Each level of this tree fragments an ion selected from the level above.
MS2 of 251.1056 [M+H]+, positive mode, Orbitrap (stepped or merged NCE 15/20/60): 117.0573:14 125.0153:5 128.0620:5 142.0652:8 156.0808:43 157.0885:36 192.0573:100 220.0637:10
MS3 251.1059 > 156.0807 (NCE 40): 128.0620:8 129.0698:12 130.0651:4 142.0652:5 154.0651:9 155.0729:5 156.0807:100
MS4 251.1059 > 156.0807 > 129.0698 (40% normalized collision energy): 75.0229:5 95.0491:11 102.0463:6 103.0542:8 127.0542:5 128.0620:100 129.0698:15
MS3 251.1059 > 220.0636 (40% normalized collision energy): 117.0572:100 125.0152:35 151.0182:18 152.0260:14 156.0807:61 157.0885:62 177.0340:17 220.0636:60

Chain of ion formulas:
C12H16ClN4+ -(CH5N)-> C11H11ClN3+
formula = C12H15ClN4
smiles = CNC(C)c1cn(-c2ccc(Cl)cc2C)nn1
